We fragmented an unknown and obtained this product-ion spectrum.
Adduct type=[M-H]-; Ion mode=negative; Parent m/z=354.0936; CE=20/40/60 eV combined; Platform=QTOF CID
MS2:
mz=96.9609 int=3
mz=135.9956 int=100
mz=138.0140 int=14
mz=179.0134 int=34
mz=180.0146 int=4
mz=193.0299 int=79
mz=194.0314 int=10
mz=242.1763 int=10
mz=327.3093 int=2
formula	C15H16ClF2N5O
smiles	O=C(Cn1nnc(-c2ccc(Cl)cc2)n1)NC1CCCC(F)(F)C1
name	2-[5-(4-chlorophenyl)-2H-1,2,3,4-tetrazol-2-yl]-N-(3,3-difluorocyclohexyl)acetamide
